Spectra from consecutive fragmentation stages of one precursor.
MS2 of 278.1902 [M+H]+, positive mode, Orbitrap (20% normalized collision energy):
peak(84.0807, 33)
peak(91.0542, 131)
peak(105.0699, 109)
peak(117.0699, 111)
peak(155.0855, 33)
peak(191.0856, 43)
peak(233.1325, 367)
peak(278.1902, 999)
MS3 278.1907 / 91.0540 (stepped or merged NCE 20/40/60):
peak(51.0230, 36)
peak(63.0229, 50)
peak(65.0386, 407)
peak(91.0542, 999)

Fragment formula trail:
C20H24N+, minus C13H17N gives C7H7+
{"formula": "C20H23N", "class": "Dibenzocycloheptenes", "smiles": "CN(C)CCC=C1c2ccccc2CCc2ccccc21", "name": "amitriptyline"}
